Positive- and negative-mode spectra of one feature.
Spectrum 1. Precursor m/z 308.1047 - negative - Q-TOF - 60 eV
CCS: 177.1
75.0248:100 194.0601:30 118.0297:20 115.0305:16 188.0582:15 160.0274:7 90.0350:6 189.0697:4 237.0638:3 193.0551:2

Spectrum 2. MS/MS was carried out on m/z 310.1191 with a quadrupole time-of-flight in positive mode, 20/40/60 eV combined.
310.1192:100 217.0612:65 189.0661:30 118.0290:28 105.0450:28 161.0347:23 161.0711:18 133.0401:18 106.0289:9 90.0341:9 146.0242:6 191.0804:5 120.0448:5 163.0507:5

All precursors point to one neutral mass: 309.1120 from 308.1047 as [M-H]-, 309.1118 from 310.1191 as [M+H]+.
Predicted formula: C17H15N3O3
Give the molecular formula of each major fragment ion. from the [M+H]+ precursor, 217.0612 C11H9N2O3+; 189.0661 C10H9N2O2+; 161.0711 C9H9N2O+; 161.0347 C8H5N2O2+; 118.0290 C7H4NO+
Annotation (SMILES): CCn1c(=O)[nH]c2cc(C(=O)Nc3ccccc3)ccc2c1=O
